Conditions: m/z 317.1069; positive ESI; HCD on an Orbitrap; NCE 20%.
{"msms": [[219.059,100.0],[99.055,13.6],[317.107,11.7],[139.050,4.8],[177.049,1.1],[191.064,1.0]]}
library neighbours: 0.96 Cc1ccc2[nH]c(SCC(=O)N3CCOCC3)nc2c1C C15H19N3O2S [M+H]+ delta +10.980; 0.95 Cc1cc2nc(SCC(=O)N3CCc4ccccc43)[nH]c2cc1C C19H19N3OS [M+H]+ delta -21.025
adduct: [M+H]+
candidate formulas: C15H22ClO3P (+0.4 ppm), C15H16N4O2S (+0.7 ppm), C11H21FO7S (+1.3 ppm), C12H23ClFO4P (-3.3 ppm), C10H16F4N4OS (+4.8 ppm); 29 CHNOPSFCl formulas within 5 ppm
formula: C15H16N4O2S
name: 2-[(5,6-dimethyl-1H-benzimidazol-2-yl)sulfanyl]-N-(5-methyl-1,2-oxazol-3-yl)acetamide
smiles: c1(C)cc(NC(=O)CSc2nc3cc(C)c(C)cc3[nH]2)no1
